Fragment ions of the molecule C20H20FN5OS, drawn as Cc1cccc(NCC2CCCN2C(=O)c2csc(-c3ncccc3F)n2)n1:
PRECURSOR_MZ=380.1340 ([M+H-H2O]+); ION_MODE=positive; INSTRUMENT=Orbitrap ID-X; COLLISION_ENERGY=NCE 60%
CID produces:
(110.060 1000) (92.049 624)(C6H6N+) (189.048 609)
